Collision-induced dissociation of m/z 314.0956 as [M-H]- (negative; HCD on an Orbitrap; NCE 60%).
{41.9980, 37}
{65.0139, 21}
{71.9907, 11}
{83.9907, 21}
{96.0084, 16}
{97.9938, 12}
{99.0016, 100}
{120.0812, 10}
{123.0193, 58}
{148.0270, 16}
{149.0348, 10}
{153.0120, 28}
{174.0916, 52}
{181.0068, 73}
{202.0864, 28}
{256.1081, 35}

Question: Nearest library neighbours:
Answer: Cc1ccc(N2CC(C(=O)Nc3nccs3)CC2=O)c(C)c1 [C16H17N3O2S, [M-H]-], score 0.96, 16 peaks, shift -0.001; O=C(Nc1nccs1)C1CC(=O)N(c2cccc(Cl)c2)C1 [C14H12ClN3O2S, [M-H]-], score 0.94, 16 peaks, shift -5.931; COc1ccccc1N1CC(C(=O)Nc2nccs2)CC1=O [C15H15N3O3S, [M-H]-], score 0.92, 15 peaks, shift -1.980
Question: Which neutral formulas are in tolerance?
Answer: C9H14FN9OS (+0.9 ppm), C13H21ClF3NS (-2.1 ppm), C16H14FN3O3 (+3.0 ppm), C14H16F3N3S (+3.7 ppm), C16H17N3O2S (-4.0 ppm); 24 CHNOPSFCl formulas within 5 ppm
Question: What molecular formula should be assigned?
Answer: C16H17N3O2S
Question: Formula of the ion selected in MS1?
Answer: C16H16N3O2S-
Question: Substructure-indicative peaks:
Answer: 41.9980 = cyanate
Question: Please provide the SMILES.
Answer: Cc1cc(C)cc(N2CC(C(=O)Nc3nccs3)CC2=O)c1
